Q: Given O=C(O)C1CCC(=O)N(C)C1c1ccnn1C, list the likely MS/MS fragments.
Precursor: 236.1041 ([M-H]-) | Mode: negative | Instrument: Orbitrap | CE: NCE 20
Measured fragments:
ABUNDANT (> 30 %) at m/z 135.0920 [C8H11N2-] 192.1133 [C10H14N3O-] 236.1029 [C11H14N3O3-].
LESS ABUNDANT (5–30 %) at m/z 81.0452 [C4H5N2-].
